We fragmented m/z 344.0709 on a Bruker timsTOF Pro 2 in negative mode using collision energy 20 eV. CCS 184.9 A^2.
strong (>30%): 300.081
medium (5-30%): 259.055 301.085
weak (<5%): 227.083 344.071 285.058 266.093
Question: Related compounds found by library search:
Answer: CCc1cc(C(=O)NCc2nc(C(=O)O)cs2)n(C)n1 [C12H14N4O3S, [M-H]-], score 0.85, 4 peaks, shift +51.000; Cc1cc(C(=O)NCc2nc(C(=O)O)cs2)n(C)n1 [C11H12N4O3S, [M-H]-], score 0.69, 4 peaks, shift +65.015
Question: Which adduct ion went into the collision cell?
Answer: [M-H]-
Question: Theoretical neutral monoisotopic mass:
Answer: 345.0783
Question: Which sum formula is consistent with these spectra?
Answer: C16H15N3O4S
Question: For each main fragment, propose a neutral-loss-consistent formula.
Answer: 300.081 C15H14N3O2S-, 259.055 C13H11N2O2S-
Question: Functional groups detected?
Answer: carboxylic acid; amide; lactam; benzene ring; thiazole
Question: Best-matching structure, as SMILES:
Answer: C1(=O)CCc2cc(C(=O)NCc3nc(C(=O)O)cs3)ccc2N1C
